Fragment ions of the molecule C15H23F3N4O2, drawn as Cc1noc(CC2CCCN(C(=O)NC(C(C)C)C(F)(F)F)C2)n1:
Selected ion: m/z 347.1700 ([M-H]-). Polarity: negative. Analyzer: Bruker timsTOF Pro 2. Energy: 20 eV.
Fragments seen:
Peak,Mass,norm. int.,ion
1,347.1695,100,C15H22F3N4O2-
2,180.1150,55,
3,166.0533,9,
4,109.0771,5,C6H9N2-
5,277.1725,3,
6,138.0663,2,C6H8N3O-
7,166.0460,2,
8,125.0642,2,
CCS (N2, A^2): 181.0
